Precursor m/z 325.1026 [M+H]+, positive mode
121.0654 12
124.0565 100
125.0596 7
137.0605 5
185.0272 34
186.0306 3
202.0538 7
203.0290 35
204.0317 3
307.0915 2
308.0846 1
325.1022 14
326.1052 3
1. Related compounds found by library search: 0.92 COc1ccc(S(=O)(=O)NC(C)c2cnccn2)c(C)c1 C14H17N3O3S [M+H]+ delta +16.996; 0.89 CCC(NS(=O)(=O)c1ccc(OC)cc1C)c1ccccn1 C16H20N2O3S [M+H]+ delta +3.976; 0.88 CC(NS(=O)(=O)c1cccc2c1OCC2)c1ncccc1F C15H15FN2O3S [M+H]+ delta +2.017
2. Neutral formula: C15H17FN2O3S
3. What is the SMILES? n1cccc(F)c1C(C)NS(=O)(=O)c1ccc(OC)cc1C
4. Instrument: Bruker timsTOF Pro 2
5. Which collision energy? 20 eV
